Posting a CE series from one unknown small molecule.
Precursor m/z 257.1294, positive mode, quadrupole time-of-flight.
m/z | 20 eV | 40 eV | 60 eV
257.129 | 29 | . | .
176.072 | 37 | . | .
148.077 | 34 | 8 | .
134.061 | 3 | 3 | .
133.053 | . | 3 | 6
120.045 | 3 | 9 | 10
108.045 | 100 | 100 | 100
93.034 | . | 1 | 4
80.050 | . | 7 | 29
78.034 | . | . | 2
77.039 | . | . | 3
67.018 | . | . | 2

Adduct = [M+H]+
Formula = C15H16N2O2
Smiles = CC1CN(C(=O)c2ccn(C)c2)c2ccccc2O1
